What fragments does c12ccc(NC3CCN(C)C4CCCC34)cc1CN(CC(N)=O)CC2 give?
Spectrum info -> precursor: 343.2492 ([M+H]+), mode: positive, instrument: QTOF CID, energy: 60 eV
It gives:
mz,intensity,formula
77.039,105,C6H5+
79.055,296,C6H7+
81.071,159,C6H9+
91.055,103,C7H7+
93.070,132,C7H9+
95.086,615,C7H11+
96.081,164,C6H10N+
107.086,104,C8H11+
109.101,125,C8H13+
110.097,410,C7H12N+
136.112,197,C9H14N+
138.128,999,C9H16N+
Ion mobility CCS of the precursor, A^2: 178.9
